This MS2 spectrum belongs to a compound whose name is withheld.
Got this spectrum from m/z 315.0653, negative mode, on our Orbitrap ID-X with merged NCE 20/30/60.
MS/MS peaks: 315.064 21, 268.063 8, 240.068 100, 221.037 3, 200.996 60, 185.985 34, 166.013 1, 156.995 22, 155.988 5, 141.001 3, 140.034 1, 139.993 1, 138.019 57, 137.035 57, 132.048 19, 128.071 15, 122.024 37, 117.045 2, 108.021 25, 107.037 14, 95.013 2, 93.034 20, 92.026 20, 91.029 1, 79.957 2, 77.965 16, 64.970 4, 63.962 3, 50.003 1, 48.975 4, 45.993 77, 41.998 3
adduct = [M-H]-
formula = C12H16N2O6S
groups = carboxylic acid, nitro, sulfonamide, benzene ring
smiles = CC(C)CC(NS(=O)(=O)c1ccccc1[N+](=O)[O-])C(=O)O
